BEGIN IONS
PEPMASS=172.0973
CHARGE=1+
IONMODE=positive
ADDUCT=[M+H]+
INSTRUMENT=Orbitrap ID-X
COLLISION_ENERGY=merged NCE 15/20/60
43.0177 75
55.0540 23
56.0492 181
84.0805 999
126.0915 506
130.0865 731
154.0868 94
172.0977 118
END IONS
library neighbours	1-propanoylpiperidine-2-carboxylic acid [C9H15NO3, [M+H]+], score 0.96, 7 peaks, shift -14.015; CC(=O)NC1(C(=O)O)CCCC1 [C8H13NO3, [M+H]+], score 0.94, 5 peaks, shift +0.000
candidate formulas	C8H13NO3 (+2.8 ppm)
formula	C8H13NO3
fragments	130.0865 C6H12NO2+, 126.0915 C7H12NO+, 84.0805 C5H10N+
class	Organic acids and derivatives / Carboxylic acids and derivatives
smiles	CC(=O)N1CCCCC1C(=O)O
